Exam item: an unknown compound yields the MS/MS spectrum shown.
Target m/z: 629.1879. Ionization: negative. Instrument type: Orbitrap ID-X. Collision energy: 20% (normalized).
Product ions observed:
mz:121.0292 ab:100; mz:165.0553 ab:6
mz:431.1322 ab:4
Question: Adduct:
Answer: [M+HCOO]-
Question: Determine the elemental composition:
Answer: C30H32O12
Question: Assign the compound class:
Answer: Prenol lipids / Terpene glycosides
Question: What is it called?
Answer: Benzoylpaeoniflorin
Question: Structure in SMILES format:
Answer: CC12CC3(O)OC(O1)C1(COC(=O)c4ccccc4)C3CC21OC1OC(COC(=O)c2ccccc2)C(O)C(O)C1O
Question: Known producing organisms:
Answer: Paeonia lactiflora, Paeonia emodi, Paeonia rockii and 5 more
